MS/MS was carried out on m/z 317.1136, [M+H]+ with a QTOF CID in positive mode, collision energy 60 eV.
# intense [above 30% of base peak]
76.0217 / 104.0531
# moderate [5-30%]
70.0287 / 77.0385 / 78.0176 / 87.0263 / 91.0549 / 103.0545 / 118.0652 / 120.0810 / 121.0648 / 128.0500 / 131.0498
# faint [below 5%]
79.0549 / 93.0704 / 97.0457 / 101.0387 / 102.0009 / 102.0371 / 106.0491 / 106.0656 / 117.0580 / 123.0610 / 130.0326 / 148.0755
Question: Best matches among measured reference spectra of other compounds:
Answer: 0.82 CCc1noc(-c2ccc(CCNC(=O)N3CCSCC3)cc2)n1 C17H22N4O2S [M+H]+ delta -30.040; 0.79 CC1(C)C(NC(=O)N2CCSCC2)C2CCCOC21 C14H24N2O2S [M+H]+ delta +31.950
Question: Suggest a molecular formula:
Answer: C14H18F2N2O2S
Question: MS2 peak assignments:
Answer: 104.0531 C4H10NS+, 103.0545 C8H7+, 76.0217 C2H6NS+
Question: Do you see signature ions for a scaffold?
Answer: 77.0385 = phenyl
Question: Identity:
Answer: N-{2-[2-(difluoromethoxy)phenyl]ethyl}thiomorpholine-4-carboxamide
Question: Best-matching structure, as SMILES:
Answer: O=C(NCCc1ccccc1OC(F)F)N1CCSCC1
